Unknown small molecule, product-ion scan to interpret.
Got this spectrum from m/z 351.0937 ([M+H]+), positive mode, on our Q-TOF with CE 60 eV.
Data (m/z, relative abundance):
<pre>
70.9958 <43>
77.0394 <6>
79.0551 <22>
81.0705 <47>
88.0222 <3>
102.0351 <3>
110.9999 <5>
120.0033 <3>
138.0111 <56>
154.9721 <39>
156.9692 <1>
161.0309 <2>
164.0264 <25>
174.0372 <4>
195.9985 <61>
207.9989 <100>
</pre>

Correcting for [M+H]+, the parent compound comes out at 351.0937 - 1.0073 = 350.0864 Da.
117 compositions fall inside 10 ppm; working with C17H19ClN2O2S (+2.4 ppm; RDBE 9).
Going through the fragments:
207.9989 C10H7ClNS+, loss of C7H13NO2
195.9985 C9H7ClNS+, loss of C8H13NO2
174.0372 C10H8NS+, loss of C7H12ClNO2
110.9999 C6H4Cl+, loss of C11H16N2O2S
81.0705 C6H9+, loss of C11H11ClN2O2S
79.0551 C6H7+, loss of C11H13ClN2O2S
77.0394 C6H5+, loss of C11H15ClN2O2S; phenyl
Compound: O=C(NCc1cnc(-c2ccc(Cl)cc2)s1)C1CCC(O)CC1; Formula: C17H19ClN2O2S
